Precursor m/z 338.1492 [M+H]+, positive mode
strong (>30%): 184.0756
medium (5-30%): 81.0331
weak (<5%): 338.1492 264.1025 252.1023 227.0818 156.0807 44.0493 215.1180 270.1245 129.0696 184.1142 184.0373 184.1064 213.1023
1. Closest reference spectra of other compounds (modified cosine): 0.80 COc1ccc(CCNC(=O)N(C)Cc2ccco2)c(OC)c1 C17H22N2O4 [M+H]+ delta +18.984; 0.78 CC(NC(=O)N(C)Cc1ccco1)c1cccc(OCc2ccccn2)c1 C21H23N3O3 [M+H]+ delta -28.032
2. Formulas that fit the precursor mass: C15H23F3NO2P (+0.2 ppm), C9H17F2N9O3 (-0.9 ppm), C17H21F2N3S (-1.5 ppm), C19H19N3O3 (-2.1 ppm), C11H21ClFN7O2 (-3.0 ppm); 25 CHNOPSFCl formulas within 5 ppm
3. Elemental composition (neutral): C19H19N3O3
4. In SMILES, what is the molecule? CN(Cc1cccnc1Oc1ccccc1)C(=O)NCc1ccco1
5. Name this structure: 3-[(FURAN-2-YL)METHYL]-1-METHYL-1-[(2-PHENOXYPYRIDIN-3-YL)METHYL]UREA
6. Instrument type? Orbitrap ID-X
7. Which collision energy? 30% (normalized)
